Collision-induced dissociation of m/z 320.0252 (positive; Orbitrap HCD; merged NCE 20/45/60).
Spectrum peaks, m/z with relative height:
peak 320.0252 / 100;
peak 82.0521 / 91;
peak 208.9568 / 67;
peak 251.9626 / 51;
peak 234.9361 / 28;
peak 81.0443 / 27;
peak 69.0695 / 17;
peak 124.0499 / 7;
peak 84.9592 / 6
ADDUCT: [M+H]+
NEUTRAL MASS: 319.0182
PRECURSOR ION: C10H15IN3O+
FRAGMENTS: 251.9626 C5H7IN3O+; 234.9361 C5H4IN2O+; 208.9568 C4H6IN2+; 124.0499 C5H6N3O+; 82.0521 C4H6N2+; 81.0443 C4H5N2+; 69.0695 C5H9+
FORMULA: C10H14IN3O
RDBE: 5
GROUPS: amide, pyrazole
SMILES: Cn1ncc(I)c1C(=O)NC1CCCC1
NAME: N-cyclopentyl-4-iodo-1-methyl-1H-pyrazole-5-carboxamide
